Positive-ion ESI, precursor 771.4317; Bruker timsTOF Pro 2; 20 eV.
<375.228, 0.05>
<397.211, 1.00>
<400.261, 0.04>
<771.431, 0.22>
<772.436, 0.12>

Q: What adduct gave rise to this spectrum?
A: [2M+Na]+
Q: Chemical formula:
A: C21H30N2O4
Q: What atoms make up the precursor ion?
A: C42H60N4NaO8+
Q: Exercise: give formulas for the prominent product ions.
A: 397.211 C21H30N2NaO4+
